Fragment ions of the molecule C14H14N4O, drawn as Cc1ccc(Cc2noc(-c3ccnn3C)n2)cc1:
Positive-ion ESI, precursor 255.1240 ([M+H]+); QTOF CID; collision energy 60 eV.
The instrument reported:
pk 69.008 51; pk 77.039 100; pk 79.054 58; pk 81.045 4; pk 83.061 9; pk 103.055 40; pk 105.070 53; pk 108.056 6; pk 109.040 16; pk 130.053 6; pk 130.066 3; pk 131.075 2; pk 158.048 3
Ion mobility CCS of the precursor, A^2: 166.9
